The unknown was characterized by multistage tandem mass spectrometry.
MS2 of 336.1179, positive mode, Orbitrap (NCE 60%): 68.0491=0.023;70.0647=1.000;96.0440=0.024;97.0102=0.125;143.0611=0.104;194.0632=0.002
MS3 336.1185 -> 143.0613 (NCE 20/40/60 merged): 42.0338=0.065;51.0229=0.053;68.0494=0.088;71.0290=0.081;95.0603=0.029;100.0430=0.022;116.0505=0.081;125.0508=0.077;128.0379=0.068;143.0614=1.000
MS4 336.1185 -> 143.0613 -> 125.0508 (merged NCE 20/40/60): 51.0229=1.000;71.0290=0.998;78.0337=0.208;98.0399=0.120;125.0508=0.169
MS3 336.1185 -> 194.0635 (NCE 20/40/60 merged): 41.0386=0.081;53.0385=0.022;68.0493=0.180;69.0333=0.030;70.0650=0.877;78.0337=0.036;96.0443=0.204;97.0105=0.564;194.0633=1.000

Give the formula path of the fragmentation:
C16H19FN3O2S+ -(C10H11NOS)-> C6H8FN2O+ -(H2O)-> C6H6FN2+
C16H19FN3O2S+ -(C6H7FN2O)-> C10H12NOS+
1. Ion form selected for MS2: [M+H]+
2. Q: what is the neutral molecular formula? C16H18FN3O2S
3. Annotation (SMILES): CCc1ncnc(OC2CCN(C(=O)Cc3ccsc3)C2)c1F
